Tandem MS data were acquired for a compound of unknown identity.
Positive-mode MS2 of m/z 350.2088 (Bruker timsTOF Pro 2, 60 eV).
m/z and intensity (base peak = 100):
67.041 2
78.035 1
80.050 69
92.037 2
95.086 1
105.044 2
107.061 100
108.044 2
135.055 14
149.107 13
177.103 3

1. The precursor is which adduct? [M+H]+
2. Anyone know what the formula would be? C18H27N3O4
3. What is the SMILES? C1COCCC1C(CNC(=O)c1cnn(CCC)c1C1CC1)C(=O)O
